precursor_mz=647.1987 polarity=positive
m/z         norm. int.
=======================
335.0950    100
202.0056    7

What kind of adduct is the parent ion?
[2M+Na]+
Molecular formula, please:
C16H16N4OS
Degrees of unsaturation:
11
Annotated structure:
O=C(NCc1cn2ccsc2n1)N1CCc2ccccc2C1
Instrument:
Bruker timsTOF Pro 2
Collision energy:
40 eV
CCS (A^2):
238.3
